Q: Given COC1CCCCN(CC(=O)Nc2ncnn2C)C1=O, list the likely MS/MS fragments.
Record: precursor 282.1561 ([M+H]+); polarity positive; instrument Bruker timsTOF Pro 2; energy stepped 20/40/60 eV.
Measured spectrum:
strong (>30%): 184.098 [C9H14NO3+]
medium (5-30%): 98.097 [C6H12N+] 128.108 [C7H14NO+] 156.103 [C8H14NO2+]
weak (<5%): 96.082 [C6H10N+] 99.067 [C3H7N4+] 264.146 [C12H18N5O2+]
